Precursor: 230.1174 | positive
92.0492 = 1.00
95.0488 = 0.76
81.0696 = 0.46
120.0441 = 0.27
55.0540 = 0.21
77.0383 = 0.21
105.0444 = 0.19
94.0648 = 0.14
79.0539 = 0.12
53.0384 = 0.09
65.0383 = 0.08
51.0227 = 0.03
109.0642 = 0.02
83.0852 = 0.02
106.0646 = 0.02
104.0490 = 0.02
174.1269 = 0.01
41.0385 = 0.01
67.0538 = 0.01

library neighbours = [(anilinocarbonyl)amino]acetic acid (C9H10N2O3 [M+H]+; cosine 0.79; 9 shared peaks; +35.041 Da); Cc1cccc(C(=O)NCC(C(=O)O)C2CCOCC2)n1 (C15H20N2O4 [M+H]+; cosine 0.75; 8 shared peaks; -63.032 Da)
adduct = [M+H-H2O]+
formula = C14H17NO3
rdbe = 7
smiles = c1ccccc1NC(=O)C1CCCCC1C(=O)O
instrument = Orbitrap ID-X
collision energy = 60% (normalized)
